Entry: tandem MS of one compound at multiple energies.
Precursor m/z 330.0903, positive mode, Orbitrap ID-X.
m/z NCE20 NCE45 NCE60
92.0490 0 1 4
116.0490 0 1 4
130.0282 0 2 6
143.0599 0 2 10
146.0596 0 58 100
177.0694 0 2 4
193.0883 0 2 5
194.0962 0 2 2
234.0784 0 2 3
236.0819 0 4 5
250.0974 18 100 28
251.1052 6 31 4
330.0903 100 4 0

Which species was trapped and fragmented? [M+H]+
Fragmentation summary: 251.1052 C15H13N3O+, 250.0974 C15H12N3O+
Neutral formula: C16H15N3O3S
Candidate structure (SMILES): Cc1nn(-c2ccc(NS(C)(=O)=O)cc2)c(=O)c2ccccc12
